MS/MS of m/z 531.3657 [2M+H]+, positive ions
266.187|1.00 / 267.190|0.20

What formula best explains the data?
C14H23N3O2
Peak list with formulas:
266.187 C14H24N3O2+
Instrument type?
Bruker timsTOF Pro 2
Which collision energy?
20 eV
Collision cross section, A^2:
235.7
